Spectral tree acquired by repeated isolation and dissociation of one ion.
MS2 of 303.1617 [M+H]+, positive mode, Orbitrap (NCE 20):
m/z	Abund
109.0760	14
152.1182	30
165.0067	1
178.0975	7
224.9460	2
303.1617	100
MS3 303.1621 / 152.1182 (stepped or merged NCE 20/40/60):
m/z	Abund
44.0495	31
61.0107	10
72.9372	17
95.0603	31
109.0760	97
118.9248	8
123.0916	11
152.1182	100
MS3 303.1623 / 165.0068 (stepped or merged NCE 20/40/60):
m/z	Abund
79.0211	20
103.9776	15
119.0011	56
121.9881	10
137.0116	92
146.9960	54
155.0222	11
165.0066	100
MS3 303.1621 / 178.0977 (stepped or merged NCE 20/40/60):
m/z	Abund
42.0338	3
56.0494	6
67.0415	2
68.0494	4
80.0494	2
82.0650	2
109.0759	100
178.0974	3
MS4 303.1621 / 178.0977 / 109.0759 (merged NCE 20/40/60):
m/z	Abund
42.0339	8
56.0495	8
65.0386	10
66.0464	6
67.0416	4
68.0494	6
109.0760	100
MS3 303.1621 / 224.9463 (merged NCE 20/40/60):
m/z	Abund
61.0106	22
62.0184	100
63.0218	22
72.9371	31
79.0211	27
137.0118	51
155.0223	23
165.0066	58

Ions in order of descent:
C16H20FN4O+, minus C8H6FNO gives C8H14N3+
C16H20FN4O+, minus C7H8FN gives C9H12N3O+, minus C3H3NO gives C6H9N2+
Question: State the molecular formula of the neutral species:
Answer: C16H19FN4O
Question: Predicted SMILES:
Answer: Cn1ncc2c1CCCN(C(=O)NCc1ccc(F)cc1)C2
